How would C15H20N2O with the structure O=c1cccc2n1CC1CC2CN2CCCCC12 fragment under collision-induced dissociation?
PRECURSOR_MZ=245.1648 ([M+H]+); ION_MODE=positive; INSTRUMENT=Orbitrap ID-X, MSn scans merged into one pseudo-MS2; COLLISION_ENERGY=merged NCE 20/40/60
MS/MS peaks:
strong (>30%): 70.0650 98.0962 245.1649
medium (5-30%): 42.0338 68.0494
weak (<5%): 55.0542 96.0807 148.1119
